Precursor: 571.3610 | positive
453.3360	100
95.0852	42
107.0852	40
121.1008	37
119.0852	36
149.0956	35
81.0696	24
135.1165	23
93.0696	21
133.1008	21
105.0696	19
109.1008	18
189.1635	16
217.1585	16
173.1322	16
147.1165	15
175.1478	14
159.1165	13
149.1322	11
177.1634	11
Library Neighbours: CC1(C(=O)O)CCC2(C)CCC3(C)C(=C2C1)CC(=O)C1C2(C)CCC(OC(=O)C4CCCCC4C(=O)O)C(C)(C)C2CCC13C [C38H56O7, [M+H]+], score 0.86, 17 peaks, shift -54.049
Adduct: [M+H]+
Candidate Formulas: C38H50O2S (+1.0 ppm), C28H54ClF2N2O3P (+1.5 ppm), C34H50O7 (-3.4 ppm), C32H55ClO4S (+4.8 ppm), C38H47FO3 (+4.9 ppm); 92 CHNOPSFCl formulas within 5 ppm
Formula: C34H50O7
Fragments: 453.3360 C30H45O3+; 121.1008 C9H13+; 119.0852 C9H11+; 107.0852 C8H11+; 95.0852 C7H11+
Class: Lipids and lipid-like molecules > Prenol lipids > Triterpenoids
Smiles: CC1(C(=O)O)CCC2(C)CCC3(C)C(=CC(=O)C4C5(C)CCC(OC(=O)CCC(=O)O)C(C)(C)C5CCC43C)C2C1
Name: carbenoxolone
Instrument: Orbitrap ID-X, MSn scans merged into one pseudo-MS2
Collision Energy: merged NCE 20/30/40/60
